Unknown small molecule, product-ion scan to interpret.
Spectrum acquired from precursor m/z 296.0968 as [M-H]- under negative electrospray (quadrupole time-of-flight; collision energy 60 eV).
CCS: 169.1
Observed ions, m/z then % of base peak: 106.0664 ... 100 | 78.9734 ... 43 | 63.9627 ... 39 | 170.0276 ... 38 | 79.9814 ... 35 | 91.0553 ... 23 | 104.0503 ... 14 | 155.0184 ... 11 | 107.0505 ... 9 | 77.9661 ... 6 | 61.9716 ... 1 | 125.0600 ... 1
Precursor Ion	C14H18NO4S-
Fragments	170.0276 C7H8NO2S-, 155.0184 C7H7O2S-, 106.0664 C7H8N-, 104.0503 C7H6N-, 91.0553 C7H7-, 79.9814 H2NO2S-, 78.9734 HNO2S-, 63.9627 O2S-
Formula	C14H19NO4S
Rdbe	6
Name	1-(4-methylbenzenesulfonamido)cyclohexane-1-carboxylic acid
Smiles	Cc1ccc(S(=O)(=O)NC2(C(=O)O)CCCCC2)cc1
